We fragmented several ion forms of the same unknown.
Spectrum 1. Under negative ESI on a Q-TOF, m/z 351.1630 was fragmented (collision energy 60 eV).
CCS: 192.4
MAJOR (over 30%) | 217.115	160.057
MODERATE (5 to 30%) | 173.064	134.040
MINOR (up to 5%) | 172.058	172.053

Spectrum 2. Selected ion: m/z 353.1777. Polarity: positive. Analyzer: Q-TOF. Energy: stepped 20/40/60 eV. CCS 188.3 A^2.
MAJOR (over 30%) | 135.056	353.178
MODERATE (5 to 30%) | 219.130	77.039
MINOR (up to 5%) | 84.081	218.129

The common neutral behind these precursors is 352.1703 from 351.1630 as [M-H]-, 352.1704 from 353.1777 as [M+H]+.
FORMULA	C20H21FN4O
FRAGMENTS	from the [M-H]- precursor, 217.115 C13H14FN2-; 173.064 C11H8FN-; 160.057 C10H7FN-; 134.040 C8H5FN-
SMILES	O=C(c1n[nH]c2c1CCC2)N1CCC(c2c[nH]c3ccc(F)cc23)CC1
